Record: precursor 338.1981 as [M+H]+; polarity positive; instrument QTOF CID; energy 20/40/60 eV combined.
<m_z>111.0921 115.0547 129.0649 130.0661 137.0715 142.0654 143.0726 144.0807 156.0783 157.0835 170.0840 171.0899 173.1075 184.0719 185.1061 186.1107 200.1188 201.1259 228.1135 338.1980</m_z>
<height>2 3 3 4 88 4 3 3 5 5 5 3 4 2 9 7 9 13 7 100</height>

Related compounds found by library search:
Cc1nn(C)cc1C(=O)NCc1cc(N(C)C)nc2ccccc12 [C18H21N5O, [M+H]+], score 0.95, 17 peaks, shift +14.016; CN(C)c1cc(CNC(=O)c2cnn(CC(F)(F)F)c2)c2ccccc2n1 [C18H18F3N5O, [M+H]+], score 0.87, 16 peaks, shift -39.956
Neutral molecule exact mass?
337.1903
Formula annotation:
C19H23N5O
Note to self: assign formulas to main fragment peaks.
228.1135 C13H14N3O+, 200.1188 C12H14N3+, 185.1061 C12H13N2+, 173.1075 C11H13N2+, 170.0840 C11H10N2+, 142.0654 C10H8N+, 137.0715 C7H9N2O+, 130.0661 C9H8N+
Propose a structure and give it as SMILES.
Cc1nn(C)c(C)c1C(=O)NCc1cc(N(C)C)nc2ccccc12
